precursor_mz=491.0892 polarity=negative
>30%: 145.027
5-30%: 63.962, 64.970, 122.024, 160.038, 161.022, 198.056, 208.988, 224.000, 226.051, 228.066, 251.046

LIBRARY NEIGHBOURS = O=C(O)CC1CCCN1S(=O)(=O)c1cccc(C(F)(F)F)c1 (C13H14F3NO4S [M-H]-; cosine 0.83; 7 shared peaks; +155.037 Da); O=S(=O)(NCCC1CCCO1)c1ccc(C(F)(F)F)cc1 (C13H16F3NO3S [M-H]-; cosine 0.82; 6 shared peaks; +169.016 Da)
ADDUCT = [M-H]-
CANDIDATE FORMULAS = C23H19F3N2O5S (-0.4 ppm), C27H22FO4PS (+0.9 ppm), C13H26ClN6O8PS (+1.2 ppm), C24H22ClFO8 (-4.6 ppm); 264 CHNOPSFCl formulas within 5 ppm
FORMULA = C23H19F3N2O5S
PRECURSOR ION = C23H18F3N2O5S-
FRAGMENTS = 224.000 C7H5F3NO2S-, 208.988 C7H4F3O2S-, 122.024 C6H4NO2-, 64.970 HO2S-, 63.962 O2S-
GROUPS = amide; sulfonamide; benzene ring; trifluoromethyl
SMILES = C1COc2cc(NC(=O)c3ccc(CNS(=O)(=O)c4cccc(C(F)(F)F)c4)cc3)ccc2O1
INSTRUMENT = Orbitrap ID-X
COLLISION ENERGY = NCE 60%
